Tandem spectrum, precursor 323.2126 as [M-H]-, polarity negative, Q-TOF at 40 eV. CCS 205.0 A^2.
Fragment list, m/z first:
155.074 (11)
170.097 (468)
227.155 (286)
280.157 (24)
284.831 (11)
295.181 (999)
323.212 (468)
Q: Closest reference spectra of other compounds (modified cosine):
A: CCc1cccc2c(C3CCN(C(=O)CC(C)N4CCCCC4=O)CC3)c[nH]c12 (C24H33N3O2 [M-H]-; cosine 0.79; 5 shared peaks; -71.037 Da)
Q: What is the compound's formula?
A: C21H28N2O
Q: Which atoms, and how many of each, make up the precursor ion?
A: C21H27N2O-
Q: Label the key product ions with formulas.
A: 295.181 C19H23N2O-, 227.155 C15H19N2-, 170.097 C12H12N-
Q: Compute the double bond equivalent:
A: 9
Q: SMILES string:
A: CCc1cccc2c(C3CCN(C(=O)CC4CCC4)CC3)c[nH]c12
